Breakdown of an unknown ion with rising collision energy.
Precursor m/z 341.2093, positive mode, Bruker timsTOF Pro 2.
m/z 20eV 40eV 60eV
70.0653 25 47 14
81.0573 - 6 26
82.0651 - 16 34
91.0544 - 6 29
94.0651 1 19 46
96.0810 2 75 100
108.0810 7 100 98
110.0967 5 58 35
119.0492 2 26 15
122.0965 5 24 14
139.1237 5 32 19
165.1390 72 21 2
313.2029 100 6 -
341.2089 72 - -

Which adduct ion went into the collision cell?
[M+H]+
Assigned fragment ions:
165.1390 C10H17N2+, 139.1237 C8H15N2+, 122.0965 C8H12N+, 119.0492 C8H7O+, 110.0967 C7H12N+, 108.0810 C7H10N+, 96.0810 C6H10N+, 94.0651 C6H8N+
Predicted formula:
C18H24N6O
Give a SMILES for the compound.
Cc1ccc(-c2nnn(CC(=O)N3CC4CN(C)CC4(C)C3)n2)cc1
